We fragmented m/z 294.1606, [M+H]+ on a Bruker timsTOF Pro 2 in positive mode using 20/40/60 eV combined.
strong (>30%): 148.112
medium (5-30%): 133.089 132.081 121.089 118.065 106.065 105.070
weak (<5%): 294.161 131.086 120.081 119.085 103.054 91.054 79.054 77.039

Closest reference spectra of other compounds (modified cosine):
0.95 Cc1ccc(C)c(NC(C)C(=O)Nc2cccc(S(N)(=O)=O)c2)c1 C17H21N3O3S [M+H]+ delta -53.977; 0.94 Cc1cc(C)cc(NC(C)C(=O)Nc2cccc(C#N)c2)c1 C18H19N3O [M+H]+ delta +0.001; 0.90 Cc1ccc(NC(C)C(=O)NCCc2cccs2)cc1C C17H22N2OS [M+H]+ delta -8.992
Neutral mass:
293.1528
Which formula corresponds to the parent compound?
C18H19N3O
Top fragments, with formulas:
148.112 C10H14N+; 133.089 C9H11N+; 121.089 C8H11N+
Can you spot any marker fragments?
77.039 = phenyl
Propose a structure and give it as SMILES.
Cc1cccc(NC(C)C(=O)Nc2cccc(C#N)c2)c1C
